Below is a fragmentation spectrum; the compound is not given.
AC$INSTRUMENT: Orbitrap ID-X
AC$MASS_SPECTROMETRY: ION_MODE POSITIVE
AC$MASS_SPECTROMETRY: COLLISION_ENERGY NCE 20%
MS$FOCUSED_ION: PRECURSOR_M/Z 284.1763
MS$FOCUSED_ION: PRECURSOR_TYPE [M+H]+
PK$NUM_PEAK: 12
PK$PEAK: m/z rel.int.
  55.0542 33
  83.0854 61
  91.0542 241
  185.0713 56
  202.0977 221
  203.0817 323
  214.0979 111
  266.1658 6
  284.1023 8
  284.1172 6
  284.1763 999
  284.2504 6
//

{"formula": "C17H21N3O", "smiles": "CC1(C)CCCN1C(=O)c1ccn(Cc2ccccc2)n1"}
